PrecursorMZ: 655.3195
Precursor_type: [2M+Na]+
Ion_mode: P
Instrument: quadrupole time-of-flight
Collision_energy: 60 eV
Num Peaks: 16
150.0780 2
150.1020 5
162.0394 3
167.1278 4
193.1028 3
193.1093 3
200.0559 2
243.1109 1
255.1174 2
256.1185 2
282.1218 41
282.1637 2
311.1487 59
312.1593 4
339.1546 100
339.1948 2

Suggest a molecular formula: C15H20N6O2. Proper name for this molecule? 2,2-dimethyl-N-[(2-methyl-2H-1,2,3,4-tetrazol-5-yl)methyl]-2,3,4,5-tetrahydro-1,4-benzoxazepine-4-carboxamide. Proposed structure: O1c2ccccc2CN(C(=O)NCc2nnn(C)n2)CC1(C)C.
